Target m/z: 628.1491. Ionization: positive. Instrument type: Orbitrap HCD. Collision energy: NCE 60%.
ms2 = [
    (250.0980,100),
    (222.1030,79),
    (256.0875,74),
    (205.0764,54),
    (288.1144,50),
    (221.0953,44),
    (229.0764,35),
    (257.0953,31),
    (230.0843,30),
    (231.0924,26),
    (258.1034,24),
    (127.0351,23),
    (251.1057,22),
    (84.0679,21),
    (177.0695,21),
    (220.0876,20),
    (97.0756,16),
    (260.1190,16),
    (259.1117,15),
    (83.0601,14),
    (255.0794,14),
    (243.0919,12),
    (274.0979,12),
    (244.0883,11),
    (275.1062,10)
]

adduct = [M+H]+
formula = C29H27F2N5O5S2
smiles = COc1ncc(-c2ccc3nccc(C#CCN4CCN(S(C)(=O)=O)CC4)c3c2)cc1NS(=O)(=O)c1ccc(F)cc1F
